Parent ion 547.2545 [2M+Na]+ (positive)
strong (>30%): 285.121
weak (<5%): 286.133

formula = C14H18N2O3
precursor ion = C28H36N4NaO6+
rdbe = 7
smiles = CC(CO)NC(=O)NC(C)c1cc2ccccc2o1
name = 1-[1-(1-benzofuran-2-yl)ethyl]-3-(1-hydroxypropan-2-yl)urea
instrument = Bruker timsTOF Pro 2
collision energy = 20/40/60 eV combined
ccs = 221.2
